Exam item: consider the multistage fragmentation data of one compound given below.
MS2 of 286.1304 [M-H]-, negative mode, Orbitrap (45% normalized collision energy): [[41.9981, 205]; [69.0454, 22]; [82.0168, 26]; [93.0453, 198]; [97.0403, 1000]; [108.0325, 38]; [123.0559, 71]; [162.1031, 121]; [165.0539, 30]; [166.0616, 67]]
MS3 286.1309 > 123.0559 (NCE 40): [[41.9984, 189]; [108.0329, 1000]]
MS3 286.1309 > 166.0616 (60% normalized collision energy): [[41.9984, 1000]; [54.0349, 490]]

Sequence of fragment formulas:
C14H16N5O2- -(C7H8N2)-> C7H8N3O2-
Determine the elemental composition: C14H17N5O2
Compound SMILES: C1CN(C(=O)c2c[nH]c(=O)n2C)CCN1c1ccncc1
